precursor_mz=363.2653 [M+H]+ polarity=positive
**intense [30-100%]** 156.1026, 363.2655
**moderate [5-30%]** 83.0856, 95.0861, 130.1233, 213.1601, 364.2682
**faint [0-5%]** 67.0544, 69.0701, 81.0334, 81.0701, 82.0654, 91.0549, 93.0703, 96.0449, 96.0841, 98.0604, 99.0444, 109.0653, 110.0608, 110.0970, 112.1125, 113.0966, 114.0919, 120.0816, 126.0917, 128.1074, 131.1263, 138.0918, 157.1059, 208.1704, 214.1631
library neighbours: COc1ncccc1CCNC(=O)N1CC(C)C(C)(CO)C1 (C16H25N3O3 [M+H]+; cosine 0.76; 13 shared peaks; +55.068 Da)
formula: C21H34N2O3
smiles: CC(COc1ccc(C(C)(C)C)cc1)NC(=O)N1CC(C)C(C)(CO)C1
instrument: Bruker timsTOF Pro 2
collision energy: 20/40/60 eV combined
ccs: 205.5
